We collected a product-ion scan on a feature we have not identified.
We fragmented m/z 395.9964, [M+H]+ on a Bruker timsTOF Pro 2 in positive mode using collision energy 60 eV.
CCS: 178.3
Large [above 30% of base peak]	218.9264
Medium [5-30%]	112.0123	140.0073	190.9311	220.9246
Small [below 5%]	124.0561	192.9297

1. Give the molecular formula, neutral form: C16H9BrF3N3O
2. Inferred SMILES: c1(F)cccc(-n2nccc2NC(=O)c2c(F)cc(Br)cc2F)c1
